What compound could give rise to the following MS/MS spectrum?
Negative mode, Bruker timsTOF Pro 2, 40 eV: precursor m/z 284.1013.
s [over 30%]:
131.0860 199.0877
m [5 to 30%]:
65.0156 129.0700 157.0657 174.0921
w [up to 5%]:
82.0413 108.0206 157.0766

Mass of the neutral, [M-H]- basis: 284.1013 + 1.0073 = 285.1086 Da
Taking C15H15N3O3 from the 29 candidates at 10 ppm (-9.7 ppm error, RDBE 10).
Here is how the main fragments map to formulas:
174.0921 C11H12NO-, loss of C4H2N2O2
157.0657 C11H9O-, loss of C4H5N3O2
131.0860 C10H11-, loss of C5H3N3O3
129.0700 C10H9-, loss of C5H5N3O3
65.0156 C3HN2-, loss of C12H13NO3
Rough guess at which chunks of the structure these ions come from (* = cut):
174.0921 *NC(=O)C1CC1c1cccc(C)c1
157.0657 *C(=O)C1CC1c1cccc(C)c1
131.0860 *C1CC1c1cccc(C)c1
129.0700 *C1CC1c1cccc(C)c1
Structure: Cc1cccc(C2CC2C(=O)Nc2cc(C(=O)O)[nH]n2)c1 (C15H15N3O3).
